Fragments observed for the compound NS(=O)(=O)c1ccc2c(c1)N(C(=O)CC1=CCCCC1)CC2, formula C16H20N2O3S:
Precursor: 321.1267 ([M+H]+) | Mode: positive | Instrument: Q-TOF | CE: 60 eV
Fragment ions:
0-5%: 93.070 [C7H9+] 207.022 [C9H7N2O2S+]
5-30%: 67.054 [C5H7+] 77.039 [C6H5+] 79.054 [C6H7+] 81.070 [C6H9+] 90.046 [C7H6+] 91.054 [C7H7+] 95.086 [C7H11+] 101.039 [C8H5+] 120.082 [C8H10N+] 127.042 143.061 144.045 [C9H6NO+]
30-100%: 89.039 [C7H5+] 116.050 [C8H6N+] 117.058 [C8H7N+] 118.065 [C8H8N+] 128.050 [C9H6N+] 145.053 [C9H7NO+]
